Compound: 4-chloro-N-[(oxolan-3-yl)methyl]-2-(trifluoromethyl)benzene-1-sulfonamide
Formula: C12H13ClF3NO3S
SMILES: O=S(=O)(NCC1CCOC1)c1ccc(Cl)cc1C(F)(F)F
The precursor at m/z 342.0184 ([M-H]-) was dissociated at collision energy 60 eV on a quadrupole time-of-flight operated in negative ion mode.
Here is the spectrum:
63.9621;7, 64.9694;26, 68.9955;12, 92.9953;15, 111.0006;26, 143.0106;12, 152.0491;14, 161.9774;3, 172.0570;19, 173.9919;8, 174.9607;8, 178.9875;100, 188.0260;45, 189.0007;5, 193.9987;4, 194.9840;3, 202.0667;13, 208.0318;12, 238.0409;6, 238.0464;4
